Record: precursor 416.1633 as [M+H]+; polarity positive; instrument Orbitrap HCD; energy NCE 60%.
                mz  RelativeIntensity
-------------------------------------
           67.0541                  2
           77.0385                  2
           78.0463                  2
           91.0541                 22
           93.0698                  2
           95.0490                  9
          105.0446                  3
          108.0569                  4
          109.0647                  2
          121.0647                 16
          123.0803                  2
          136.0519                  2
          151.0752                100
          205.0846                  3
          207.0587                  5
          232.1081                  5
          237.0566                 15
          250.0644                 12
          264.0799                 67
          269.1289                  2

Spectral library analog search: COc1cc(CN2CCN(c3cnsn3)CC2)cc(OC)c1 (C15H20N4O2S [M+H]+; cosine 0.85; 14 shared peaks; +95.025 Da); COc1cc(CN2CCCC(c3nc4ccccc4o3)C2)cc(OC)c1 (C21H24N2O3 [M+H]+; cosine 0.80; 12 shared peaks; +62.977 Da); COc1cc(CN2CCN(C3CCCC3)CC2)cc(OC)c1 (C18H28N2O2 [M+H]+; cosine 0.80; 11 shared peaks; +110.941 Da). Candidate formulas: C21H25N3O4S (-1.3 ppm), C16H28F2NO7P (-2.7 ppm), C14H31ClN5O3PS (-3.3 ppm); 75 CHNOPSFCl formulas within 5 ppm. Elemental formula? C21H25N3O4S. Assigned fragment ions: 264.0799 C12H14N3O2S+, 250.0644 C11H12N3O2S+, 151.0752 C9H11O2+, 121.0647 C8H9O+, 91.0541 C7H7+. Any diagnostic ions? 91.0541 = benzyl/tropylium. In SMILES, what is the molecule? c1(=O)n(C)c(=O)c2c(SCc3cc(OC)cc(OC)c3)c(CCC)cnc2n1C.
